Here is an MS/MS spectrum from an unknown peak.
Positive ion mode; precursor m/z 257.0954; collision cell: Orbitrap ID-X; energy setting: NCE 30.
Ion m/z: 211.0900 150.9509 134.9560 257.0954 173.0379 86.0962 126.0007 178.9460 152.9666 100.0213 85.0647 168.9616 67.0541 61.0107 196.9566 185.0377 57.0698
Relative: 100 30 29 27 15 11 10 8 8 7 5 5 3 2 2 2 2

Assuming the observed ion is [M+H]+, M is 257.0954 - 1.0073 = 256.0881 Da.
13 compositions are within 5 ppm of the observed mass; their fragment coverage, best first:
C11H16N2O3S -0.2 ppm, 65%
C10H18ClFO4 +1.4 ppm, 52%
C6H17ClN6OS +3.2 ppm, 12%
C8H17FN2O4S -4.6 ppm, 12%
Only C11H16N2O3S explains m/z 86.0962, assigning it to C5H12N+; C10H18ClFO4 does not.
On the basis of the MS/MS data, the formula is C11H16N2O3S (-0.2 ppm; 5 rings and double bonds).
My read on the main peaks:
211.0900 C10H15N2OS+, loss of formic acid (or H2O + CO) (CH2O2)
173.0379 C6H9N2O2S+, loss of C5H8O
126.0007 C5H4NOS+, loss of C6H13NO2
100.0213 C4H6NS+, loss of C7H11NO3
86.0962 C5H12N+, loss of C6H5NO3S
Fragment-to-structure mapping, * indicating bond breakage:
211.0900 *C(NC(=O)c1scnc1C)C(C)(C)C
126.0007 *C(=O)c1scnc1C
100.0213 *c1scnc1C
86.0962 *NC(*)C(C)(C)C
Formula C11H16N2O3S - structure c1nc(C)c(C(=O)NC(C(=O)O)C(C)(C)C)s1.
